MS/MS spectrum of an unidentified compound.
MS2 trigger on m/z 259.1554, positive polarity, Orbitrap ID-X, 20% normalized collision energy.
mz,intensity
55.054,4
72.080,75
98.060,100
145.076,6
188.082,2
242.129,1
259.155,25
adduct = [M+H]+
neutral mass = 258.1481
precursor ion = C14H19N4O+
fragments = 145.076 C9H9N2+; 98.060 C5H8NO+; 72.080 C4H10N+; 55.054 C4H7+
formula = C14H18N4O
rdbe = 8
groups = urea, benzene ring, pyrrolidine, pyrazole
smiles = c1(CCNC(=O)N2CCCC2)ccc2cn[nH]c2c1
